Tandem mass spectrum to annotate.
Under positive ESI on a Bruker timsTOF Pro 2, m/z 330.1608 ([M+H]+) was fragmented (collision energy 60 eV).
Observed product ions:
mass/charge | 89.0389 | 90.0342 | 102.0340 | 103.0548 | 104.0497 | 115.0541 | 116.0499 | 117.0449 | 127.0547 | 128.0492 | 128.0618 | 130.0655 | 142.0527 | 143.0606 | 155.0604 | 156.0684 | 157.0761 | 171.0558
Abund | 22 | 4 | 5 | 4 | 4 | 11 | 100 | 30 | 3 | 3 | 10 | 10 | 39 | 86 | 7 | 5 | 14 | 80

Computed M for [M+H]+: 330.1608 - 1.0073 = 329.1535
Formula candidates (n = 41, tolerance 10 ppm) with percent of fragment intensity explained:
C18H20FN3O2 -1.3 ppm, 100%
C21H19N3O +2.2 ppm, 100%
C14H16FN9 +6.8 ppm, 82%
C18H23N3OS -8.1 ppm, 100%
Result: C21H19N3O (+2.2 ppm, RDBE 14). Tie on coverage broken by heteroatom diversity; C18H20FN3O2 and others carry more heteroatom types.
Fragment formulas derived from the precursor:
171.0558 C10H7N2O+, loss of C11H13N
143.0606 C9H7N2+, loss of C12H13NO
142.0527 C9H6N2+, loss of C12H14NO
116.0499 C8H6N+, loss of C13H14N2O
89.0389 C7H5+, loss of C14H15N3O
Fragment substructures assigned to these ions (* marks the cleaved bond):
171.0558 *C(=O)c1ccc(-n2cccn2)cc1
143.0606 *c1ccc(-n2cccn2)cc1
142.0527 *c1ccc(-n2cccn2)cc1
So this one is 4-phenyl-1-[4-(1H-pyrazol-1-yl)benzoyl]-1,2,3,6-tetrahydropyridine, C21H19N3O, with SMILES O=C(c1ccc(-n2cccn2)cc1)N1CC=C(c2ccccc2)CC1.
